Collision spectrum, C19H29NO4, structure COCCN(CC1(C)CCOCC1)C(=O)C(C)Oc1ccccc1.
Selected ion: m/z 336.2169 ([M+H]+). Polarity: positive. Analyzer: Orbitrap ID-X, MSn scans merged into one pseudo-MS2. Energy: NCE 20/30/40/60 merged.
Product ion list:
peak_list = [(51.0229, 68, "C4H3+"), (55.0541, 18, "C4H7+"), (69.0697, 13, "C5H9+"), (77.0384, 94, "C6H5+"), (91.0540, 13, "C7H7+"), (93.0697, 43, "C7H9+"), (95.0490, 47, "C6H7O+"), (95.0854, 18, "C7H11+"), (113.0960, 39, "C7H13O+"), (121.0647, 89, "C8H9O+"), (182.1176, 100, "C10H16NO2+"), (186.1489, 66, "C10H20NO2+"), (188.1644, 86, "C10H22NO2+"), (192.1019, 24, "C11H14NO2+"), (210.1489, 15, "C12H20NO2+"), (224.1282, 13, "C12H18NO3+"), (242.1749, 42, "C13H24NO3+"), (304.1907, 55, "C18H26NO3+"), (336.2167, 75, "C19H30NO4+")]
